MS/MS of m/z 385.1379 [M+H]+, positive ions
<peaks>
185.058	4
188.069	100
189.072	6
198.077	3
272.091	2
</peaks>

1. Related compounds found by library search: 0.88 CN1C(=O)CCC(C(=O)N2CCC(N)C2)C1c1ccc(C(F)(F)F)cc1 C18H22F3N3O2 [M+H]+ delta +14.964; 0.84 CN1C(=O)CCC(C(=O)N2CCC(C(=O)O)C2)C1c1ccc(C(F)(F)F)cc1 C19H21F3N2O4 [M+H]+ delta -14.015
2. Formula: C18H19F3N2O4
3. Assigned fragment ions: 188.069 C9H9F3N+; 185.058 C10H8F3+
4. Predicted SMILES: CN1C(=O)CC(C(=O)N2CCC(C(=O)O)C2)C1c1ccc(C(F)(F)F)cc1
5. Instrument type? Bruker timsTOF Pro 2
6. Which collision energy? 40 eV
7. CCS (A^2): 189.4
